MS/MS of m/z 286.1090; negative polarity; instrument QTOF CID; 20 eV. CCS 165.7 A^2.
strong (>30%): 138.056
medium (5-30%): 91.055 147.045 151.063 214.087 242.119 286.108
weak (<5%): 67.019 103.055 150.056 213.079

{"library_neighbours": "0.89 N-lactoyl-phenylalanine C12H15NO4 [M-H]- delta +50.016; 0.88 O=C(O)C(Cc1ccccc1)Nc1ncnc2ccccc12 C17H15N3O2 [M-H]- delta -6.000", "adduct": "[M-H]-", "formula": "C16H17NO4", "fragments": "242.119 C15H16NO2-; 214.087 C13H12NO2-; 151.063 C8H9NO2-; 150.056 C8H8NO2-; 147.045 C9H7O2-; 138.056 C7H8NO2-; 91.055 C7H7-", "smiles": "CCN(C(=O)c1ccoc1)C(Cc1ccccc1)C(=O)O"}
